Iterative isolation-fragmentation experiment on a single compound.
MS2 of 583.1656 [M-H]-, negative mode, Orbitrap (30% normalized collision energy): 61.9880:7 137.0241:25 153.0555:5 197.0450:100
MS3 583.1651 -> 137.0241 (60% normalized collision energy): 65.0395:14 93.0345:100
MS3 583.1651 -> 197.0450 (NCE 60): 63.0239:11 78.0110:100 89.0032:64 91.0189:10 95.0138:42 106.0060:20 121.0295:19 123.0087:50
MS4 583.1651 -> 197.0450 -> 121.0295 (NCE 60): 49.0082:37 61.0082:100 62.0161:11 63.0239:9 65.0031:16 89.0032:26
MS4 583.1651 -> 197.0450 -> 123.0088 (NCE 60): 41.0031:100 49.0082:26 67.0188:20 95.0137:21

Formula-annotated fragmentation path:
C26H31O15- -(C19H26O12)-> C7H5O3-
C26H31O15- -(C17H22O10)-> C9H9O5- -(C2H4O3)-> C7H5O2-
C26H31O15- -(C17H22O10)-> C9H9O5- -(C3H6O2)-> C6H3O3-
formula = C26H32O15
class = Phenylpropanoids and polyketides > Tannins > Hydrolyzable tannins
smiles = COc1cc(C(=O)OCC2(O)COC(OC3C(Oc4ccc(O)cc4)OC(CO)C(O)C3O)C2O)cc(OC)c1O
name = Seguinoside F
